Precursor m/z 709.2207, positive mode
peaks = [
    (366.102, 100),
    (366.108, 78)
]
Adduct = [2M+Na]+
Formula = C15H16F3N3O3
Instrument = Bruker timsTOF Pro 2
Collision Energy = 40 eV
Ccs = 259.0
